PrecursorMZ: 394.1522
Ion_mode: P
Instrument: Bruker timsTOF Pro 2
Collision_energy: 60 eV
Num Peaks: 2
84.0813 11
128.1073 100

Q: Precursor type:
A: [M+H]+
Q: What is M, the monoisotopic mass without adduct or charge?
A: 393.1446
Q: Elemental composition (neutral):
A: C15H22F3N5O2S
Q: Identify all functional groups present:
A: amide, tertiary amine, piperazine, morpholine, trifluoromethyl
Q: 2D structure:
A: CC(C)(C(=O)N1CCN(c2nnc(C(F)(F)F)s2)CC1)N1CCOCC1
